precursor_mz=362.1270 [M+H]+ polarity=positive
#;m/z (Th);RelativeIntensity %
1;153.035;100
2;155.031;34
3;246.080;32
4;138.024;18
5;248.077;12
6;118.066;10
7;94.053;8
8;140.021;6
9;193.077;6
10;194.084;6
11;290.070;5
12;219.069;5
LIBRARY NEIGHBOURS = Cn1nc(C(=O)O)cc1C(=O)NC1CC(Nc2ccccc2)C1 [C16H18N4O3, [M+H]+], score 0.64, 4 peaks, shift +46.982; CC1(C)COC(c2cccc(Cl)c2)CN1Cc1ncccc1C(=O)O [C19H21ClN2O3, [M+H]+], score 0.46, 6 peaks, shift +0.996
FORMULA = C18H20ClN3O3
FRAGMENTS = 290.070 C14H13ClN3O2+; 246.080 C13H13ClN3+; 138.024 C8H7Cl+; 118.066 C8H8N+; 94.053 C5H6N2+
SMILES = CC1(C)COC(c2cccc(Cl)c2)CN1Cc1cnc(C(=O)O)cn1
INSTRUMENT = Bruker timsTOF Pro 2
COLLISION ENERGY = 40 eV
CCS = 191.7
